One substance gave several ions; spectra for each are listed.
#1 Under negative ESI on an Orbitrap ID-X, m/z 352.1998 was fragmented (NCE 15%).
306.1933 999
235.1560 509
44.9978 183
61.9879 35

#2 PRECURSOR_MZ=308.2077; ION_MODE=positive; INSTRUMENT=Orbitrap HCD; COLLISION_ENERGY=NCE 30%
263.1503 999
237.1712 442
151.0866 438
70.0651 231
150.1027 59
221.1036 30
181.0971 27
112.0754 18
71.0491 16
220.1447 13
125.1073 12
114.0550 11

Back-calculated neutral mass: 307.2016 from 352.1998 as [M+HCOO]-; 307.2004 from 308.2077 as [M+H]+.
Question: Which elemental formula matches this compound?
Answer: C15H25N5O2
Question: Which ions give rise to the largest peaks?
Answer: from the [M+H]+ precursor, 263.1503 C13H19N4O2+; 237.1712 C12H21N4O+; 151.0866 C8H11N2O+; 150.1027 C8H12N3+; 70.0651 C4H8N+
Question: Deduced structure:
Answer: CCNC(=O)N1CCC(NC(=O)c2cc(C(C)C)nn2C)C1
